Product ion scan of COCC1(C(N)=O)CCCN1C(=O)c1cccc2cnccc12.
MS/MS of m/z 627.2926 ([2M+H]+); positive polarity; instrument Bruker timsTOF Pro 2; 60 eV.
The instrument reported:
S (30-100%) at m/z 314.1490 [C17H20N3O3+].
M (5-30%) at m/z 129.0573 [C9H7N+]; 158.0593 [C10H8NO+].
W (0-5%) at m/z 114.0920 [C6H12NO+].
CCS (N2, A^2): 248.8
